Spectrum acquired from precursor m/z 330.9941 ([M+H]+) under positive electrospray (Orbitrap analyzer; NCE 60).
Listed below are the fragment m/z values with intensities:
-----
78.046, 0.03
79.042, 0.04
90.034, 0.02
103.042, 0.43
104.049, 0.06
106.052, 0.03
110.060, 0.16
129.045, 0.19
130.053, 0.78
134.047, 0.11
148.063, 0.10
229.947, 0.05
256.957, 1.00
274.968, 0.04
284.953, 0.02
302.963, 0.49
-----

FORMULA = C11H11IN2O2
SMILES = CCOC(=O)c1nc2cc(C)ccn2c1I
